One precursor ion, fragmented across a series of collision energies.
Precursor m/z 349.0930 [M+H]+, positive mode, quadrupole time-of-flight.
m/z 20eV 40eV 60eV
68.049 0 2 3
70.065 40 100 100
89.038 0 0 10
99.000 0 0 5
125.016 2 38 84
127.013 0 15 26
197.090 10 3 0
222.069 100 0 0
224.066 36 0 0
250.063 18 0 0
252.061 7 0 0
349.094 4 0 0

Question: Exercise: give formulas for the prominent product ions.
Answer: 250.063 C13H13ClNO2+; 89.038 C7H5+; 70.065 C4H8N+
Question: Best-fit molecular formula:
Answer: C15H16ClF3N2O2
Question: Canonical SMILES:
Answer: O=C(NCC(F)(F)F)C1CCCN1C(=O)Cc1cccc(Cl)c1
